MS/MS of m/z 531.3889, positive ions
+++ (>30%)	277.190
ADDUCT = [2M+Na]+
FORMULA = C14H26N2O2
FRAGMENTS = 277.190 C14H26N2NaO2+
INSTRUMENT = Bruker timsTOF Pro 2
COLLISION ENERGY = 20/40/60 eV combined
CCS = 224.3
